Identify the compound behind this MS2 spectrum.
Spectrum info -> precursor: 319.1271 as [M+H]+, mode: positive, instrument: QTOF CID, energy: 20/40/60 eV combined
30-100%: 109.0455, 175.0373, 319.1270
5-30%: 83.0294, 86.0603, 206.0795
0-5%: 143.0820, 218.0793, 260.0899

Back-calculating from [M+H]+, 319.1271 - 1.0073 yields a neutral mass of 318.1198 Da.
Elemental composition C14H17F3N2O3 (+2.2 ppm, RDBE 6), picked from 56 formulas within 10 ppm.
Fragment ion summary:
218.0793 C10H11F3NO+, loss of C4H7NO2
206.0795 C9H11F3NO+, loss of C5H7NO2
175.0373 C8H6F3O+, loss of C6H12N2O2
86.0603 C4H8NO+, loss of C10H10F3NO2
These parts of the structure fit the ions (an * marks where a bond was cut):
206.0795 *N(C)Cc1ccccc1OC(F)(F)F
175.0373 *Cc1ccccc1OC(F)(F)F
86.0603 *C1CNCCO1
Hence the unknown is C1NCCOC1C(=O)N(C)Cc1ccccc1OC(F)(F)F, corresponding to C14H17F3N2O3.
